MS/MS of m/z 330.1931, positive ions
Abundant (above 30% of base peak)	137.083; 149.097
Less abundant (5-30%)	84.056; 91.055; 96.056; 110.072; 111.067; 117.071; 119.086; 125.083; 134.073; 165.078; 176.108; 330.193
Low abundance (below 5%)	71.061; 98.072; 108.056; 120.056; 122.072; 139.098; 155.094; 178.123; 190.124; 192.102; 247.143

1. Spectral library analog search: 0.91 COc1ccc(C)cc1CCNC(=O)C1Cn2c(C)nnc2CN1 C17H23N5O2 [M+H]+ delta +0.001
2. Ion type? [M+H]+
3. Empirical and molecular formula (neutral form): C17H23N5O2
4. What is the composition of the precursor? C17H24N5O2+
5. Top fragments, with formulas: 149.097 C10H13O+; 137.083 C6H9N4+; 119.086 C9H11+; 111.067 C4H7N4+; 96.056 C4H6N3+
6. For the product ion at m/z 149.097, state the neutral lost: C7H11N5O
7. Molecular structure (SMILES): COc1cc(CCNC(=O)C2Cn3c(C)nnc3CN2)ccc1C
8. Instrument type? Bruker timsTOF Pro 2
9. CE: 40 eV
10. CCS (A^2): 169.2
